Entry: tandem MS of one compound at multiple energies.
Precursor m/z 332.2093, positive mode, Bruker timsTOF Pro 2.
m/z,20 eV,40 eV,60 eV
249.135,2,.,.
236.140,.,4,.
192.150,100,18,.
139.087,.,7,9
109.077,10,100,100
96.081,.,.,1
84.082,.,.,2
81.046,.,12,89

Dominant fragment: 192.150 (C11H18N3+) at low energy, 109.077 (C6H9N2+) at high energy.
Adduct: [M+H]+
Label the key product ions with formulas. 192.150 C11H18N3+; 109.077 C6H9N2+; 81.046 C4H5N2+
Best-fit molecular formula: C17H25N5O2
Tentative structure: CCn1nccc1CN1CCCCC1c1nnc(C2CCCO2)o1
